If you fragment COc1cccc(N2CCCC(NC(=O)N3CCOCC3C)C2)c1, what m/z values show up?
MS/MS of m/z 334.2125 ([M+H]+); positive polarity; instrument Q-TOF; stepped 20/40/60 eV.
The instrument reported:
**intense (>30%)** 190.1237 [C12H16NO+] 233.1301 [C13H17N2O2+]
**moderate (5-30%)** 134.0610 [C8H8NO+] 162.0924 [C10H12NO+] 175.1000 [C11H13NO+] 188.1081 [C12H14NO+] 334.2129 [C18H28N3O3+]
**faint (<5%)** 102.0920 [C5H12NO+] 107.0499 [C7H7O+] 136.0768 [C8H10NO+] 147.1051 [C10H13N+] 160.0769 [C10H10NO+] 211.1446 [C11H19N2O2+]
CCS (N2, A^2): 190.3
